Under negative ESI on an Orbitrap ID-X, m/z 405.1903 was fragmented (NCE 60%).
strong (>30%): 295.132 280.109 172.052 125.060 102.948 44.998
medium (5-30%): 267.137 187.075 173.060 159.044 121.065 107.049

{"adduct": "[M+HCOO]-", "formula": "C21H28O5", "class": "Lipids and lipid-like molecules > Steroids and steroid derivatives > Hydroxysteroids", "smiles": "CC12C=CC(=O)C=C1CCC1C2C(O)CC2(C)C1CCC2(O)C(=O)CO", "name": "prednisolone"}
